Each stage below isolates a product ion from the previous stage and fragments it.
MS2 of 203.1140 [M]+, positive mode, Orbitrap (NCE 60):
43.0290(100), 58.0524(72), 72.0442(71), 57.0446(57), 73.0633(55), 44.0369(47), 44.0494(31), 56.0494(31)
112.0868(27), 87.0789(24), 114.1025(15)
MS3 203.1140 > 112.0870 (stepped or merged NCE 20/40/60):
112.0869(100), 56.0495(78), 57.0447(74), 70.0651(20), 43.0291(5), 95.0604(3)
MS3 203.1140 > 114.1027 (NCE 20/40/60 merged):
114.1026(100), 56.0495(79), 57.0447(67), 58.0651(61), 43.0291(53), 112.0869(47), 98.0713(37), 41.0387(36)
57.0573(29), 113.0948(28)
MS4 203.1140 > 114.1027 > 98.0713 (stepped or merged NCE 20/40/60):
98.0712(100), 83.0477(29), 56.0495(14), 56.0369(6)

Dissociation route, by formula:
C7H15N4O3+ -(C2H5NO3)-> C5H10N3+
C7H15N4O3+ -(C2H3NO3)-> C5H12N3+ -(CH4)-> C4H8N3+
Formula: C7H15N4O3+
Name: (+)-Dinotefuran
Give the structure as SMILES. CN=C(NCC1CCOC1)N[N+](=O)O
